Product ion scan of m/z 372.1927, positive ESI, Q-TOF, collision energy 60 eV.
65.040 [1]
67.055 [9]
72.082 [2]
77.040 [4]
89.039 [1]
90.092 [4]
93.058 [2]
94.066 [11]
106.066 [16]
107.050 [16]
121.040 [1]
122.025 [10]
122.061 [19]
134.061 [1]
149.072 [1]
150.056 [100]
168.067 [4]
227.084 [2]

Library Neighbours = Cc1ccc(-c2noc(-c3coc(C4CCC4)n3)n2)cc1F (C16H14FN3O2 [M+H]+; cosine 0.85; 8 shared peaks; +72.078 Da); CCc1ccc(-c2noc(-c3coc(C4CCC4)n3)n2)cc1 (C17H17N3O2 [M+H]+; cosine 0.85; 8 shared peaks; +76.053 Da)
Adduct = [M+H]+
Candidate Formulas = C17H32ClF2NOS (-1.9 ppm), C20H25N3O4 (+2.5 ppm), C20H25F4NO (-4.9 ppm); 57 CHNOPSFCl formulas within 10 ppm
Formula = C20H25N3O4
Precursor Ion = C20H26N3O4+
Diagnostic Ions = 77.040 = phenyl
Smiles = C(CC)(CO)NC(=O)Cc1ccc(NC(=O)c2coc(C3CCC3)n2)cc1
Name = 2-cyclobutyl-N-(4-{[(1-hydroxybutan-2-yl)carbamoyl]methyl}phenyl)-1,3-oxazole-4-carboxamide
